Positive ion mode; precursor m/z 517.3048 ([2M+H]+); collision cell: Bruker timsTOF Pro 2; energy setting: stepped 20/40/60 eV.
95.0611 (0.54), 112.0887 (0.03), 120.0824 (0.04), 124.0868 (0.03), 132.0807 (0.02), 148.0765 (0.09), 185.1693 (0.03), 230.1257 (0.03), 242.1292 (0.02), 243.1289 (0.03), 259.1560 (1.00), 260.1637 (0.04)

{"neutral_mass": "258.1481", "formula": "C14H18N4O", "groups": "amide; primary amine; benzene ring; pyrazole", "smiles": "N(Cc1cnn(C)c1)C(=O)C(CN)c1ccccc1"}
